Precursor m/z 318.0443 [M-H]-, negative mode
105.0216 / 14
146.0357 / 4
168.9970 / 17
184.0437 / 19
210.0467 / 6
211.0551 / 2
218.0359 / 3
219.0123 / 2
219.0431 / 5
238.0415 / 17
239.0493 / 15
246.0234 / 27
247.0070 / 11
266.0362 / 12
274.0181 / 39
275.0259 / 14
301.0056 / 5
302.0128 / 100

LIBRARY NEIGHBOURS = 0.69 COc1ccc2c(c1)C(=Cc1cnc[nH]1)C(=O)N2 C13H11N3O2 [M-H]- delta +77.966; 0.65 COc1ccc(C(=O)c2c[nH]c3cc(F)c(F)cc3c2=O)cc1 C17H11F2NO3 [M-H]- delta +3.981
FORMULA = C15H11ClFN3O2
PRECURSOR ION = C15H10ClFN3O2-
RDBE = 11
CLASS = Diazanaphthalenes / Benzodiazines
SMILES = COc1cc2ncnc(Nc3ccc(F)c(Cl)c3)c2cc1O
INSTRUMENT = Orbitrap ID-X
COLLISION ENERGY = 60% (normalized)
